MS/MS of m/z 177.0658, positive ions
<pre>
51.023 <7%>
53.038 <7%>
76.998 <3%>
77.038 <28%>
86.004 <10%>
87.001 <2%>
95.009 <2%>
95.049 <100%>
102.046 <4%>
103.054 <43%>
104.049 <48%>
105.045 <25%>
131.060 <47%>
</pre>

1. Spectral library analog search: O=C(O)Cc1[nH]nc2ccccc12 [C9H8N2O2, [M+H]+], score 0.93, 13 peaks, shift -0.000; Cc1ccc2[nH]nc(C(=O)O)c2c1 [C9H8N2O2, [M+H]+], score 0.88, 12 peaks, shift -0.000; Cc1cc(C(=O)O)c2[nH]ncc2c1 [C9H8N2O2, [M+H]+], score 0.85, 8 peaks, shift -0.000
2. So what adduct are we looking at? [M+H]+
3. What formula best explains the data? C9H8N2O2
4. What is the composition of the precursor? C9H9N2O2+
5. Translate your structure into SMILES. O=C(O)Cn1ncc2ccccc21
6. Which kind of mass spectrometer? Orbitrap ID-X
7. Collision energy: 60% (normalized)
